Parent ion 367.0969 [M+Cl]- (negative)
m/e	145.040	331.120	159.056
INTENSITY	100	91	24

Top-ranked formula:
C19H16N4O2
Major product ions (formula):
331.120 C19H15N4O2-; 159.056 C9H7N2O-; 145.040 C8H5N2O-
Name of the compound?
3-cyano-N-[1-(3-phenyl-1,2,4-oxadiazol-5-yl)propan-2-yl]benzamide
Identify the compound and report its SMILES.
CC(Cc1nc(-c2ccccc2)no1)NC(=O)c1cccc(C#N)c1
Which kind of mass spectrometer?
Orbitrap ID-X
Energy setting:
NCE 15%
